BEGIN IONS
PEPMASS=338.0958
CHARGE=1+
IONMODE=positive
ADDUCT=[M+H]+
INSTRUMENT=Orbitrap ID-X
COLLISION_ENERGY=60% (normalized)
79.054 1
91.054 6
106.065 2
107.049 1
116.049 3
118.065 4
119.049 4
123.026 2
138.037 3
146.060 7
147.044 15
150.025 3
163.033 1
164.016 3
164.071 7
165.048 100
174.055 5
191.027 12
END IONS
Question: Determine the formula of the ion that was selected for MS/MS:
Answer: C18H16N3O2S+
Question: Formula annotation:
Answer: C18H15N3O2S
Question: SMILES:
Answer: Cc1ccc2nc(NC(=O)Cc3noc4ccc(C)cc34)sc2c1
Question: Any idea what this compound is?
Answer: 2-(5-methyl-1,2-benzisoxazol-3-yl)-N-(6-methyl-1,3-benzothiazol-2-yl)acetamide
